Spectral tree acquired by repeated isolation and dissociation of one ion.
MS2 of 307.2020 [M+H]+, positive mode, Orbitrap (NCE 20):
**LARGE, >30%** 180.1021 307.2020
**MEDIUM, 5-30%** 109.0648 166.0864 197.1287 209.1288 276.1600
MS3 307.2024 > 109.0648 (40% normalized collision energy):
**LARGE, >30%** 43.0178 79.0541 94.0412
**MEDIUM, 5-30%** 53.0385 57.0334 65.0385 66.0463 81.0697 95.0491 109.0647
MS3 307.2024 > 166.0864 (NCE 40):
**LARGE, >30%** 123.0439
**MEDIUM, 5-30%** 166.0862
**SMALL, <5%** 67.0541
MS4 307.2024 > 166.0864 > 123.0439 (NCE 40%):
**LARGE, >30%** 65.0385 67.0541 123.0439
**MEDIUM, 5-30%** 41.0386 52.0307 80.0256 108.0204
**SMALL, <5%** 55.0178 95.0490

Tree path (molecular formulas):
C17H27N2O3+ -(C10H18N2O2)-> C7H9O+
C17H27N2O3+ -(C8H15NO)-> C9H12NO2+ -(C2H5N)-> C7H7O2+
FORMULA	C17H26N2O3
SMILES	CCc1ccc(C(=O)N2CCN(C)C3(CCOCC3)CC2)o1
